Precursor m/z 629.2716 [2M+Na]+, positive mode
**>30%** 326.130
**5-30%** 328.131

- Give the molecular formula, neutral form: C16H21N3OS
- Instrument: Bruker timsTOF Pro 2
- Which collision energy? 20/40/60 eV combined
- CCS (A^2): 253.5
